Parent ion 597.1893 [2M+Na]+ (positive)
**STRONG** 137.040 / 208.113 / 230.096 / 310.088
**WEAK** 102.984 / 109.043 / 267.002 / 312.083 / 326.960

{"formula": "C13H18FNO3S", "fragments": "310.088 C13H18FNNaO3S+", "instrument": "Bruker timsTOF Pro 2", "collision_energy": "60 eV", "ccs": "231.3"}
